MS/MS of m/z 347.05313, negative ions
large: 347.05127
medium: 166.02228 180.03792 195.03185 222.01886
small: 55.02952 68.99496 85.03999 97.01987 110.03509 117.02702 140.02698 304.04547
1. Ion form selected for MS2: [M-H]-
2. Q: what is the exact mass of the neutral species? 348.0601
3. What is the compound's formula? C13H12ClF3N4O2
4. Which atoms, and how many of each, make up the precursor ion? C13H11ClF3N4O2-
5. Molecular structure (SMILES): Cc1ccc(NC(=O)Cn2nc(C(F)(F)F)n(C)c2=O)cc1Cl
6. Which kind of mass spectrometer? Orbitrap ID-X
7. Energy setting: NCE 20%
